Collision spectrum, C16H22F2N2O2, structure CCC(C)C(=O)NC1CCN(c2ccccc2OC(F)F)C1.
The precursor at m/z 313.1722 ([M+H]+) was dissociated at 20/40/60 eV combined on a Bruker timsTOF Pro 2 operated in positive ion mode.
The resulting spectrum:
313.173 999 C16H23F2N2O2+
172.077 296
212.089 269 C11H12F2NO+
229.115 82 C11H15F2N2O+
154.123 60 C9H16NO+
273.160 59 C16H21N2O2+
152.051 45
144.081 34
126.092 32 C7H12NO+
192.083 29
161.075 28
170.061 26
120.045 25
209.109 25 C11H14FN2O+
134.061 24
77.039 24 C6H5+
CCS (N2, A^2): 167.2
